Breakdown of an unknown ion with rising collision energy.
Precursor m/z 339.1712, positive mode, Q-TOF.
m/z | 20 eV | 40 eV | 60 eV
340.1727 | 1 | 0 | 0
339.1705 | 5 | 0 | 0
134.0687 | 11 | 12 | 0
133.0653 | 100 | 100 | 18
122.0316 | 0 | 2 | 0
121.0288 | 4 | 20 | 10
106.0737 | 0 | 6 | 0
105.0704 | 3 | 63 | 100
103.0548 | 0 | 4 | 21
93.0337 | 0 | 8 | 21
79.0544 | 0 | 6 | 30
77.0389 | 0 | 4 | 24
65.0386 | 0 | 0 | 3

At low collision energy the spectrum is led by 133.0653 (C9H9O+); at high energy, 105.0704 (C8H9+) takes over.
ADDUCT: [M+H]+
FRAGMENTS: 133.0653 C9H9O+, 121.0288 C7H5O2+, 105.0704 C8H9+, 103.0548 C8H7+, 93.0337 C6H5O+, 79.0544 C6H7+, 77.0389 C6H5+
FORMULA: C20H22N2O3
SMILES: c1c(O)cccc1C(=O)N1CCN(C(=O)c2cccc(C)c2C)CC1
NAME: 3-[4-(2,3-dimethylbenzoyl)piperazine-1-carbonyl]phenol
